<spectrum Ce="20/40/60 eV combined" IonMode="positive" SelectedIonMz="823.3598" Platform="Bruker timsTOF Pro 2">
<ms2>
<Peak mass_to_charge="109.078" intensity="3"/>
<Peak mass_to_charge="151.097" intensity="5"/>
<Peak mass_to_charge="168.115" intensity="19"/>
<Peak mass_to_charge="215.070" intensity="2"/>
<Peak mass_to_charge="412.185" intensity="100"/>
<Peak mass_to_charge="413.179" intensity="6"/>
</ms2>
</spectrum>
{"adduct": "[2M+H]+", "formula": "C20H24F3N3O3", "name": "3-(1,5-dimethyl-1H-pyrazol-4-yl)-N-{4-[3-(trifluoromethoxy)phenyl]oxan-4-yl}propanamide", "smiles": "Cc1c(CCC(=O)NC2(c3cccc(OC(F)(F)F)c3)CCOCC2)cnn1C"}
